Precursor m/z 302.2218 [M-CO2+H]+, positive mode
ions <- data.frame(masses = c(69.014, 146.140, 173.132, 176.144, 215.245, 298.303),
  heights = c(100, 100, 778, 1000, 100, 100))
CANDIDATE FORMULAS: C14H28ClN7O (-0.1 ppm), C19H27N3O3 (-2.6 ppm), C14H30F3N3OS (-5.3 ppm); 28 CHNOPSFCl formulas within 10 ppm
FORMULA: C19H27N3O3
FRAGMENTS: 176.144 C12H18N+, 173.132 C13H17+
RDBE: 8
NAME: N-[({7,7-dimethyl-6,7,8,9-tetrahydro-5H-benzo[7]annulen-5-yl}carbamoyl)methyl]-2-acetamidoacetamide
SMILES: CC(=O)NCC(=O)NCC(=O)NC1CC(C)(C)CCc2ccccc21
INSTRUMENT: Bruker timsTOF Pro 2
COLLISION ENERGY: 20 eV
CCS: 138.9
